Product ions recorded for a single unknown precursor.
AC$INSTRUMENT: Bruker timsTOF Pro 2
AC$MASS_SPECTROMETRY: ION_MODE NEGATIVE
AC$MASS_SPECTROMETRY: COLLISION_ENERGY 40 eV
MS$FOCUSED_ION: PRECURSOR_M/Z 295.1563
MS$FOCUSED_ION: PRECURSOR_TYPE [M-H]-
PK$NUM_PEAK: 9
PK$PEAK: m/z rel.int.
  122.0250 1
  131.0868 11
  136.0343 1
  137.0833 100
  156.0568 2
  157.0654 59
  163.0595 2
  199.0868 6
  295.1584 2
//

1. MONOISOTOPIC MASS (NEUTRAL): 296.1637
2. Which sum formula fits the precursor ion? C17H19N4O-
3. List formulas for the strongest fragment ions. 157.0654 C11H9O-, 137.0833 C6H9N4-, 131.0868 C10H11-
4. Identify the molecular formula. C17H20N4O
5. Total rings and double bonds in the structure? 10
6. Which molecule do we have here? 2-(2,3-dihydro-1H-inden-5-yl)-N-{5H,6H,7H,8H-[1,2,4]triazolo[4,3-a]pyridin-3-yl}acetamide
7. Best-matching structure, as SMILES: C1CCc2nnc(NC(=O)Cc3ccc4c(c3)CCC4)n2C1
